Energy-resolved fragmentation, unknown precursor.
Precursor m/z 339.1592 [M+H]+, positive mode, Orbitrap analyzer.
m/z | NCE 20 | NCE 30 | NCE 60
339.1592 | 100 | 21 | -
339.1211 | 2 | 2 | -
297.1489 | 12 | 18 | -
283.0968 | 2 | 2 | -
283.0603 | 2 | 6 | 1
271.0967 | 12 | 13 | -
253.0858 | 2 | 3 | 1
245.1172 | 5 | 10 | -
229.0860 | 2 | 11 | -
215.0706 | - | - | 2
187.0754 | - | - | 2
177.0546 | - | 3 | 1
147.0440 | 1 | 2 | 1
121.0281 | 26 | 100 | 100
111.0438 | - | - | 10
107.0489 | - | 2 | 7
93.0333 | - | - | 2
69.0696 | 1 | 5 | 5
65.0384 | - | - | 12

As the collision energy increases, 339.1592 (C21H23O4+) gives way to 121.0281 (C7H5O2+) as the dominant ion.
Question: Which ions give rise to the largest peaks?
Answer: 297.1489 C19H21O3+, 271.0967 C16H15O4+, 229.0860 C14H13O3+, 121.0281 C7H5O2+, 111.0438 C6H7O2+, 65.0384 C5H5+
Question: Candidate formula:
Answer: C21H22O4
Question: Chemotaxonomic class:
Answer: Linear 1,3-diarylpropanoids / Chalcones and dihydrochalcones
Question: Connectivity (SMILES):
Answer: C=CC(C)(C)c1cc(C=CC(=O)c2ccc(OC)cc2)c(O)cc1O
